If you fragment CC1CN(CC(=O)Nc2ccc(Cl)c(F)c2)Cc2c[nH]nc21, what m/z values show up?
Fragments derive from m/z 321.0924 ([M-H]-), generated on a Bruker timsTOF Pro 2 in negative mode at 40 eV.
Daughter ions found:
107.062 15
133.064 2
136.088 4
144.003 100
148.088 5
150.104 5
161.060 3
169.982 15
183.998 2
201.024 30
213.025 43
321.093 2
CCS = 177.9
